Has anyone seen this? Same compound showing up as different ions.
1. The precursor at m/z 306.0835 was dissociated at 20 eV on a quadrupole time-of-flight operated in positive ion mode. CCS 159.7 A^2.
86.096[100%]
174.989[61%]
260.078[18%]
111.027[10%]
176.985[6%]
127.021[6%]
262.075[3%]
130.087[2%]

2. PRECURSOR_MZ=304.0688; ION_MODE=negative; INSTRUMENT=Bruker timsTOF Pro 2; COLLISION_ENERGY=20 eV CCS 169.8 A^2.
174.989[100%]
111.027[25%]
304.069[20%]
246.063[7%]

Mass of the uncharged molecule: 305.0762 from 306.0835 as [M+H]+; 305.0761 from 304.0688 as [M-H]-.
Formula: C12H19NO4S2
Fragments: from the [M-H]- precursor, 246.063 C10H16NO2S2-; 174.989 C6H7O2S2-; 111.027 C6H7S-
Smiles: Cc1cc(S(=O)(=O)N(CC(=O)O)CC(C)C)c(C)s1
